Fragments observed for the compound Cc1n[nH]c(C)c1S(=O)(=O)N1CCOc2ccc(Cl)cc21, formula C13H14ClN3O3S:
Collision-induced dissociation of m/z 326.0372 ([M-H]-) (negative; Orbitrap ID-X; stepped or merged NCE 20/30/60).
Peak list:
s [above 30% of base peak]: 158.015; 326.037 [C13H13ClN3O3S-]. m [5-30%]: 79.957 [O3S-]; 94.053 [C5H6N2-]; 110.048. w [below 5%]: 55.018.
